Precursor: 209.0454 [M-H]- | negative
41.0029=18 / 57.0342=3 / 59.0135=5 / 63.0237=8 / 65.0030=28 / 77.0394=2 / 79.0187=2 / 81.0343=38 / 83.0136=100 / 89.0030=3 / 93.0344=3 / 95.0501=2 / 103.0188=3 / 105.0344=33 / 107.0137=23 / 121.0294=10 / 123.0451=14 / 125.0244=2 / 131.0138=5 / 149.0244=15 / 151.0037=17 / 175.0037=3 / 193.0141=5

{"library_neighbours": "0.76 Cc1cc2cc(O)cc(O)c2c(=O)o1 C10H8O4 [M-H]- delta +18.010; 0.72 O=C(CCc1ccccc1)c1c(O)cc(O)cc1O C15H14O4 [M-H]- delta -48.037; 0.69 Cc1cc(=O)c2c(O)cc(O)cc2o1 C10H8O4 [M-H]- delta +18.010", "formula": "C10H10O5", "precursor_ion": "C10H9O5-", "class": "Carbonyl compounds", "np_class": "Polyketides / Phloroglucinols / Acyl phloroglucinols", "smiles": "CC(=O)c1c(O)cc(O)c(C(C)=O)c1O", "name": "2,4-Diacetylphloroglucinol", "reported_from": "Pseudomonas fluorescens, Pseudomonas protegens", "instrument": "Orbitrap ID-X", "collision_energy": "NCE 60%"}
